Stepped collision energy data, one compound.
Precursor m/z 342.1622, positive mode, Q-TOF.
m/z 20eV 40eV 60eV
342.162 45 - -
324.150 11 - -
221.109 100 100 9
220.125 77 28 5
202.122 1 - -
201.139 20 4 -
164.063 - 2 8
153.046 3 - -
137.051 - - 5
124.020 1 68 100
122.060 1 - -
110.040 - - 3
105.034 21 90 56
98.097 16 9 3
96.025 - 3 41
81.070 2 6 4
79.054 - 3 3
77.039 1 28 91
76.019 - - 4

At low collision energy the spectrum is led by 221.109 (C12H14FN2O+); at high energy, 124.020 (C6H3FNO+) takes over.
Which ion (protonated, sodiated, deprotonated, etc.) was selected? [M+H]+. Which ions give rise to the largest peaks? 324.150 C19H19FN3O+, 221.109 C12H14FN2O+, 220.125 C12H15FN3+, 201.139 C13H17N2+, 124.020 C6H3FNO+, 105.034 C7H5O+, 98.097 C6H12N+, 96.025 C5H3FN+. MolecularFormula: C19H20FN3O2. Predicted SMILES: O=C(NCC1CCCCN1C(=O)c1ccncc1F)c1ccccc1.
